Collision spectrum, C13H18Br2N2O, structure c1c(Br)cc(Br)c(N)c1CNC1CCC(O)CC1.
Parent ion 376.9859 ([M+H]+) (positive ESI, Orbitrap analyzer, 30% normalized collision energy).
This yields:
81.0695 = 2
116.1066 = 16
261.8856 = 100
